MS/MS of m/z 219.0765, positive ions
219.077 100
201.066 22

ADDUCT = [M+H]+
CANDIDATE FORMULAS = C11H10N2O3 (+0.4 ppm), C8H14ClF3O (+3.2 ppm), C6H13F3N2OS (-3.9 ppm), C7H14F3O2P (+4.0 ppm), C8H11FN2O4 (-4.9 ppm); 7 CHNOPSFCl formulas within 5 ppm
FORMULA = C11H10N2O3
FRAGMENTS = 201.066 C11H9N2O2+
SMILES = Cc1ccc(-n2[nH]c(C(=O)O)cc2=O)cc1
INSTRUMENT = Orbitrap ID-X
COLLISION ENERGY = NCE 15
